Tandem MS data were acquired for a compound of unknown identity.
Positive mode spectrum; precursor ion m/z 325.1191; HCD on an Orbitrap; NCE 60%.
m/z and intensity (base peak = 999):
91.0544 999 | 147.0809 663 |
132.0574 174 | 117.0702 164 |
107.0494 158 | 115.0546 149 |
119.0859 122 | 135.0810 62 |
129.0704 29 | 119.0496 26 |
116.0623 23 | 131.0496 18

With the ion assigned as [M+H]+, the free molecule has mass 325.1191 - 1.0073 = 324.1118.
Entry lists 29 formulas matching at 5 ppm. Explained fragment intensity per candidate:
C11H16N8O2S +0.4 ppm, 100%
C15H17FN2O5 -1.0 ppm, 100%
C18H16N2O4 +2.5 ppm, 100%
C16H21O5P -2.6 ppm, 100%
C17H21ClO4 -3.1 ppm, 100%
On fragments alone C18H16N2O4 and C16H21O5P are a draw. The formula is C18H16N2O4 (+2.5 ppm, RDBE 12).
Fragment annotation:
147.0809 C10H11O+, loss of C8H6N2O3
132.0574 C9H8O+, loss of C9H9N2O3
117.0702 C9H9+, loss of C9H8N2O4
107.0494 C7H7O+, loss of C11H10N2O3
91.0544 C7H7+, loss of C11H10N2O4
Explained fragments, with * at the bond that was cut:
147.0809 *C1(c2ccc(OC)cc2)CC1
132.0574 *Oc1ccc(C2(*)CC2)cc1
117.0702 *c1ccc(C2(*)CC2)cc1
107.0494 *c1ccc(OC)cc1
Output: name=N-[3-(FURAN-2-YL)-1,2-OXAZOL-5-YL]-1-(4-METHOXYPHENYL)CYCLOPROPANE-1-CARBOXAMIDE; formula=C18H16N2O4; smiles=COc1ccc(C2(C(=O)Nc3cc(-c4ccco4)no3)CC2)cc1
